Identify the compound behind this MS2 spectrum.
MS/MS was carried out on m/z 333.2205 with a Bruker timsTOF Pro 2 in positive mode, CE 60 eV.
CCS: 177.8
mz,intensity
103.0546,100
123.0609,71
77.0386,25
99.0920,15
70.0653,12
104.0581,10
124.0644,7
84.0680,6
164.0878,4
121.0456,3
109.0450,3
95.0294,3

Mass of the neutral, [M+H]+ basis: 333.2205 - 1.0073 = 332.2132 Da
16 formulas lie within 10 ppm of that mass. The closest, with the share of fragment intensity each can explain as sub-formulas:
C14H26F2N6O -1.2 ppm, 55%
C17H25FN6 +2.3 ppm, 94%
C21H29FO2 -5.8 ppm, 79%
C14H29FN6S -7.9 ppm, 52%
C19H28N2O3 +9.7 ppm, 68%
m/z 99.0920 is explained by C17H25FN6 as C5H11N2+; no subformula of C21H29FO2 matches it.
Fragment-based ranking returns C17H25FN6; error = +2.3 ppm, RDBE = 8.
So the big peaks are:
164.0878 C10H11FN+, loss of C7H15N5
123.0609 C8H8F+, loss of C9H18N6
103.0546 C8H7+, loss of C9H19FN6
99.0920 C5H11N2+, loss of C12H15FN4
84.0680 C4H8N2+, loss of C13H18FN4
77.0386 C6H5+, loss of C11H21FN6; phenyl
70.0653 C4H8N+, loss of C13H18FN5
Bond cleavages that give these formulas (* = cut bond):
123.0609 *C(C)c1cccc(F)c1
103.0546 *c1cccc(C(*)C)c1
99.0920 *CN1CCN(*)CC1
84.0680 *N1CCN(*)CC1
It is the C17H25FN6 compound drawn as CC(c1cccc(F)c1)N1CCN(Cc2nnnn2C(C)C)CC1.
